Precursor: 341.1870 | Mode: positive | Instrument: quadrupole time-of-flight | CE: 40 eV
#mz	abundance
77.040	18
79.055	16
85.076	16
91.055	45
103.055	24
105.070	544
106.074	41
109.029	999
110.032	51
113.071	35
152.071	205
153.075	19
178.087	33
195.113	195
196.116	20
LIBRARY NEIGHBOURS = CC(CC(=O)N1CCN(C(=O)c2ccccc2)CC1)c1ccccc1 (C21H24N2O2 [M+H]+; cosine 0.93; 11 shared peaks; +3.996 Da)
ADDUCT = [M+H]+
NEUTRAL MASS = 340.1787
FORMULA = C20H24N2O3
FRAGMENTS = 195.113 C10H15N2O2+, 178.087 C10H12NO2+, 152.071 C8H10NO2+, 113.071 C5H9N2O+, 109.029 C6H5O2+, 105.070 C8H9+, 91.055 C7H7+
DIAGNOSTIC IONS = 91.055 = benzyl/tropylium
RDBE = 10
GROUPS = amide; benzene ring; piperazine; furan
SMILES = Cc1ccc(C(=O)N2CCN(C(=O)CC(C)c3ccccc3)CC2)o1
